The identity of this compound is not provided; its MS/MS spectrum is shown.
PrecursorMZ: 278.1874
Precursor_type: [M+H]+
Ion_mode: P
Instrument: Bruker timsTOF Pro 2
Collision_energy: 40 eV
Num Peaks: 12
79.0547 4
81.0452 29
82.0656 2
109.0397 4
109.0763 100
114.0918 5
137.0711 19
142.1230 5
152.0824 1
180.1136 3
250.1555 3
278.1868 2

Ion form [M+H]+; neutral M computed as 278.1874 - 1.0073 = 277.1801.
Neutral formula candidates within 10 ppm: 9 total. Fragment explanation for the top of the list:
C8H23N9S +1.5 ppm, 79%
C15H23N3O2 +4.0 ppm, 100%
C8H20FN9O +9.5 ppm, 84%
Most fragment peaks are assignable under C15H23N3O2, so it is kept (+4.0 ppm, RDBE 6).
My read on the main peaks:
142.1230 C8H16NO+, loss of C7H8N2O
137.0711 C7H9N2O+, loss of C8H15NO
114.0918 C6H12NO+, loss of C9H12N2O
109.0763 C6H9N2+, loss of C9H15NO2
109.0397 C5H5N2O+, loss of C10H19NO
81.0452 C4H5N2+, loss of C11H19NO2
79.0547 C6H7+, loss of C9H17N3O2
Explained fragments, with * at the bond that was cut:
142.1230 *N1CCOCC1C1CCC1
137.0711 *C(=O)Cc1cnn(CC)c1
109.0763 *Cc1cnn(CC)c1
109.0397 *C(=O)Cc1cnn(*)c1
Answer: C15H23N3O2, CCn1cc(CC(=O)N2CCOCC2C2CCC2)cn1
